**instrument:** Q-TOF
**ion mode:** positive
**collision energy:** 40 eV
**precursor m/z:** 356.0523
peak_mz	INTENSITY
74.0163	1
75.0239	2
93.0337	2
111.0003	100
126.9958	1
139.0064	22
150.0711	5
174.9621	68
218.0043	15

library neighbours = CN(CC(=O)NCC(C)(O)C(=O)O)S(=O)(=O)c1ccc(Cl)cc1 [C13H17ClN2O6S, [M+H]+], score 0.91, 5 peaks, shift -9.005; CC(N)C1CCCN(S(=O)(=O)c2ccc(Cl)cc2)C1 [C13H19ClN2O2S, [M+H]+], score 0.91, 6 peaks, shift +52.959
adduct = [M+H]+
formula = C16H15ClFNO3S
fragments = 150.0711 C9H9FN+
smiles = O=S(=O)(c1ccccc1Cl)N1CCOCC1c1cccc(F)c1
